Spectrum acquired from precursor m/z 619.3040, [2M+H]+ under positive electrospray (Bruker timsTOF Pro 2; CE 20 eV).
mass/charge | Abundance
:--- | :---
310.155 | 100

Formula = C18H19N3O2
Precursor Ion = C36H39N6O4+
Fragments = 310.155 C18H20N3O2+
